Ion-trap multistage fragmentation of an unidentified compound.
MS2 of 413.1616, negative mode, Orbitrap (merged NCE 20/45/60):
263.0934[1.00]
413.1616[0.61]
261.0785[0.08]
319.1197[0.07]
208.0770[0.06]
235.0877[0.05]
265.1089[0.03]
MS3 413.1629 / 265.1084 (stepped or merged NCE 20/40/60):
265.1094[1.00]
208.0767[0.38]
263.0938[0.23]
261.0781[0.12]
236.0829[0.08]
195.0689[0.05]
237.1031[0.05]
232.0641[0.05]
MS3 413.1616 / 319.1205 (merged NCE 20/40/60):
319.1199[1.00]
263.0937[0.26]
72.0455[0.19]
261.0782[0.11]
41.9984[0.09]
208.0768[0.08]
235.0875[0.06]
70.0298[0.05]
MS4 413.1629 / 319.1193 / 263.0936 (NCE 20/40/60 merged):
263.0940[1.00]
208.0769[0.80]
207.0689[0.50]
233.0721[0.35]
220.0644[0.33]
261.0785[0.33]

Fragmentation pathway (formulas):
C24H21N4O3-, minus C9H8O2 gives C15H13N4O-
C24H21N4O3-, minus C6H6O gives C18H15N4O2-, minus C3H4O gives C15H11N4O-
What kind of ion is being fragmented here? [M-H]-. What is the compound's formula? C24H22N4O3. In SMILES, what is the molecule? CC(Oc1ccccc1)C(=O)N1CCc2c(nc3cc(-c4ccccc4)[nH]n3c2=O)C1.
